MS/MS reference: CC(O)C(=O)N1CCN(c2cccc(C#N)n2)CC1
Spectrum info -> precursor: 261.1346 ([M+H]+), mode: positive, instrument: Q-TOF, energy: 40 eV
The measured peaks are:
+++ (30-100%) at m/z 146.0714 / 172.0869.
++ (5-30%) at m/z 103.0292 / 119.0600 / 162.1035 / 189.1146.
+ (0-5%) at m/z 135.0918 / 144.0559.
CCS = 154.1
